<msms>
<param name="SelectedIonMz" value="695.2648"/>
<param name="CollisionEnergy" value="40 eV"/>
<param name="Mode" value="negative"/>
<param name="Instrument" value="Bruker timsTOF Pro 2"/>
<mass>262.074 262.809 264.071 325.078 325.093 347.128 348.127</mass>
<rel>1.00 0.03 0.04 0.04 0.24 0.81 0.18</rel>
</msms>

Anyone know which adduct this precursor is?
[2M-H]-
Top-ranked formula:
C17H21ClN4O2
Q: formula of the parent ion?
C34H41Cl2N8O4-
